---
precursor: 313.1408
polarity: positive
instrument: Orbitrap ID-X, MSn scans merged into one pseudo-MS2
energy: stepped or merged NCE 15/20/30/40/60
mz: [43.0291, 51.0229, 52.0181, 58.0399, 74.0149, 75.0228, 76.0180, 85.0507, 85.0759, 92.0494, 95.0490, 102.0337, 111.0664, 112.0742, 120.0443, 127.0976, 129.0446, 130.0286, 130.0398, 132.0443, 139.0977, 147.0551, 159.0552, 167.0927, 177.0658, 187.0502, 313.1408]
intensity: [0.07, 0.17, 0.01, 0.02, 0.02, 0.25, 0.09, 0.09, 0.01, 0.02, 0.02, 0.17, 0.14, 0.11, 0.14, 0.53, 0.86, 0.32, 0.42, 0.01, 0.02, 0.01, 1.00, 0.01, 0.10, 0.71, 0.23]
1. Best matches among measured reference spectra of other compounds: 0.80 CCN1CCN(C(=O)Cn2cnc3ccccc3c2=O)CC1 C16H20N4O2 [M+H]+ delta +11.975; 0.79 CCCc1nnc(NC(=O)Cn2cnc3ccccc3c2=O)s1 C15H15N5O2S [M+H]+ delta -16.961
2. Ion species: [M+H]+
3. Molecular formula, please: C15H16N6O2
4. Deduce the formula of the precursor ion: C15H17N6O2+
5. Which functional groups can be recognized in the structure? amide; benzene ring; pyrimidine
6. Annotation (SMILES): CC(C)c1nc(NC(=O)Cn2cnc3ccccc3c2=O)n[nH]1
